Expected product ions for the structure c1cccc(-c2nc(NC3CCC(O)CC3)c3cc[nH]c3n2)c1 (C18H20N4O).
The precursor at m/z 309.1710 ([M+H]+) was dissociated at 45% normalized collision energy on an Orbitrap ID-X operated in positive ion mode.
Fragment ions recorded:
- strong, >30%: 211.0983
- medium, 5-30%: 81.0699 108.0556 194.0716 309.1718
- weak, <5%: 79.0543
